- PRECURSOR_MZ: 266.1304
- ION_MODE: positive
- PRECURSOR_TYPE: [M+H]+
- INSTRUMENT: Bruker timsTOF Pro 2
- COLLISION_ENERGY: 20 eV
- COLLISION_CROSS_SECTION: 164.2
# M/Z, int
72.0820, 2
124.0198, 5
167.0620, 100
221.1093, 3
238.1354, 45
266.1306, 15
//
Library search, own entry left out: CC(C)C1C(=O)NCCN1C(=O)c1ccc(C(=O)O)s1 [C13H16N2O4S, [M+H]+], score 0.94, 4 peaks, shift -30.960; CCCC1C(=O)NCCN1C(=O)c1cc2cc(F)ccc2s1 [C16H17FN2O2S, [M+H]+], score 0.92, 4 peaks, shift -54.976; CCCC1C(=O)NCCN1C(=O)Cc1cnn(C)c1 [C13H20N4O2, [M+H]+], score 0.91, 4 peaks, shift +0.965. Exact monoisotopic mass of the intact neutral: 265.1227. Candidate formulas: C13H16FN3O2 (+1.8 ppm), C8H17ClFN7 (+5.0 ppm), C16H15N3O (+6.1 ppm); 11 CHNOPSFCl formulas within 10 ppm. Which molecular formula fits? C13H16FN3O2. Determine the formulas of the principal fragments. 238.1354 C12H17FN3O+; 221.1093 C12H14FN2O+; 167.0620 C8H8FN2O+; 124.0198 C6H3FNO+. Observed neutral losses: CO (carbon monoxide) to 238.1354, CH3NO (formamide (or NH3 + CO)) to 221.1093. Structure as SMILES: Fc1cncc(C(=O)N2CCNC(=O)C2CCC)c1.
